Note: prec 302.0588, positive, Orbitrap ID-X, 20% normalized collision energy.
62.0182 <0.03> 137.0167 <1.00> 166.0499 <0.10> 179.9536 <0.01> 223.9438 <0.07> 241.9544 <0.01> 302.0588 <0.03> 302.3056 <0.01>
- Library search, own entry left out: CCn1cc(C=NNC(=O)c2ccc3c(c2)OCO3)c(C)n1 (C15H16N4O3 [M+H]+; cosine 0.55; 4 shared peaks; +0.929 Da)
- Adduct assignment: [M+H]+
- Give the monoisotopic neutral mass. 301.0521
- Formula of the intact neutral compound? C14H11N3O3S
- Enter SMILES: O=C(NC(=S)Nc1cccnc1)c1ccc2c(c1)OCO2
